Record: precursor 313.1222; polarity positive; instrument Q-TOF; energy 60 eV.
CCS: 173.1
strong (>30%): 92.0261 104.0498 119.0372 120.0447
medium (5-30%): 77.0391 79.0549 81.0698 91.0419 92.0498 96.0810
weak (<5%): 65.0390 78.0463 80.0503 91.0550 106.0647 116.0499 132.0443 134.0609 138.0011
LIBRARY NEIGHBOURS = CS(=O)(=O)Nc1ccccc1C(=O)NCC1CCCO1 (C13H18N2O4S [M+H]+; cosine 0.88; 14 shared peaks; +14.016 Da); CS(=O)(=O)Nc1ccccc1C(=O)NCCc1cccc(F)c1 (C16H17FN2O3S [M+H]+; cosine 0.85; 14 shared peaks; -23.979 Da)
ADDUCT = [M+H]+
FORMULA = C14H20N2O4S
SMILES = CS(=O)(=O)Nc1ccccc1C(=O)NC1CCC(O)CC1
